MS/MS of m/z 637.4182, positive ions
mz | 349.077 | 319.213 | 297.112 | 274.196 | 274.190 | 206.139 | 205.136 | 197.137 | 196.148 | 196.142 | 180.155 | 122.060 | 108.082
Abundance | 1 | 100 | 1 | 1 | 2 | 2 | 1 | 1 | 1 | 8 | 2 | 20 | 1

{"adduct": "[2M+H]+", "formula": "C17H26N4O2", "precursor_ion": "C34H53N8O4+", "fragments": "319.213 C17H27N4O2+; 122.060 C7H8NO+", "smiles": "Cc1ccc(C(=O)N2CCC(N3CCCC3C(N)=O)CC2)n1C", "instrument": "Bruker timsTOF Pro 2", "collision_energy": "40 eV", "ccs": "248.8"}
